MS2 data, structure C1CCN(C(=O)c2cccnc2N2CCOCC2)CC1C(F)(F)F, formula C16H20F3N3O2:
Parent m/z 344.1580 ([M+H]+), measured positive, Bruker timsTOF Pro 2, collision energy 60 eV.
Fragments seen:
Mz 78.034 Int 0.230 <C5H4N+>
Mz 91.054 Int 0.172
Mz 92.050 Int 0.627 <C6H6N+>
Mz 104.050 Int 0.098
Mz 106.029 Int 0.100
Mz 106.066 Int 0.130
Mz 107.061 Int 0.087
Mz 116.050 Int 0.209
Mz 117.057 Int 0.206 <C8H7N+>
Mz 118.053 Int 0.205 <C7H6N2+>
Mz 118.065 Int 0.113 <C8H8N+>
Mz 119.061 Int 0.174 <C7H7N2+>
Mz 132.068 Int 0.109 <C8H8N2+>
Mz 133.040 Int 0.123 <C7H5N2O+>
Mz 133.077 Int 0.616 <C8H9N2+>
Mz 134.047 Int 0.087 <C7H6N2O+>
Mz 144.069 Int 0.087
Mz 145.076 Int 0.448 <C9H9N2+>
Mz 147.056 Int 0.109 <C8H7N2O+>
Mz 161.072 Int 1.000
